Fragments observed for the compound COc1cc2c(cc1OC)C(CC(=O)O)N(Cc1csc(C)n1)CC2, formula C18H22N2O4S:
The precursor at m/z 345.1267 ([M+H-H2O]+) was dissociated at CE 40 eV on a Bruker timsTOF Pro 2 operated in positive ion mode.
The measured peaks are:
strong (>30%): 275.083 [C14H15N2O2S+] 122.024
medium (5-30%): 95.037 [C5H5NO+] 94.029 [C5H4NO+] 153.059 255.077 227.082 152.051 [C11H6N+]
weak (<5%): 71.050 257.073 [C14H13N2OS+] 165.080 247.089 [C13H15N2OS+]
Ion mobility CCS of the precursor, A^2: 176.9
